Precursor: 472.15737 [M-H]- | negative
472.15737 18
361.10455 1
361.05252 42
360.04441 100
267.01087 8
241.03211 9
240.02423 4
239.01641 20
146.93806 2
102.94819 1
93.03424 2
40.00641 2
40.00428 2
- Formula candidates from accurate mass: C23H27F4NO3S (-0.3 ppm), C28H27NO4S (-3.0 ppm), C23H25ClFN5O3 (+3.5 ppm), C21H27N7O2S2 (-4.5 ppm); 129 CHNOPSFCl formulas within 5 ppm
- What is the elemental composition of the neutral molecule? C28H27NO4S
- Give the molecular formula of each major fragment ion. 361.05252 C21H13O4S-; 267.01087 C15H7O3S-; 241.03211 C14H9O2S-; 240.02423 C14H8O2S-; 239.01641 C14H7O2S-
- Sum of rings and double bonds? 16
- Is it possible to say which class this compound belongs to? Organic oxygen compounds > Organooxygen compounds > Carbonyl compounds
- SMILES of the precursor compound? O=C(c1ccc(OCCN2CCCCC2)cc1)c1c(-c2ccc(O)cc2)sc2cc(O)ccc12
- Name: raloxifene
- Which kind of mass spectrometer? Orbitrap ID-X
- Which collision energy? NCE 45%
